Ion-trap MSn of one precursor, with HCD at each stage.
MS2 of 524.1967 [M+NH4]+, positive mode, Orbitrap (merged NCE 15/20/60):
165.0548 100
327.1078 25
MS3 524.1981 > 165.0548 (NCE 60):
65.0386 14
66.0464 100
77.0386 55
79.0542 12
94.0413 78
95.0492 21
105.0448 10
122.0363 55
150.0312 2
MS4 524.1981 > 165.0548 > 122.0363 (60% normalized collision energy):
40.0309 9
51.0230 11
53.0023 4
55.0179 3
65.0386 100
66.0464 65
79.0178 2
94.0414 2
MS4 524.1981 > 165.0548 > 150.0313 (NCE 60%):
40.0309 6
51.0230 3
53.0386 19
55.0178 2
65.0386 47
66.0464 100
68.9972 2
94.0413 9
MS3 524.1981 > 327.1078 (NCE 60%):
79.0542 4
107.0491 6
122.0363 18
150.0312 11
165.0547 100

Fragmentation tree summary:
C21H34NO14+ -(C12H25NO11)-> C9H9O3+ -(C2H3O)-> C7H6O2+
C21H34NO14+ -(C12H25NO11)-> C9H9O3+ -(CH3)-> C8H6O3+
C21H34NO14+ -(C6H15NO6)-> C15H19O8+
Best-fit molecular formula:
C21H30O14
Translate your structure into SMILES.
COc1cc(O)cc(C)c1C(=O)OC1C(CO)OC(OC2C(O)C(O)C(O)C(O)C2O)C(O)C1O
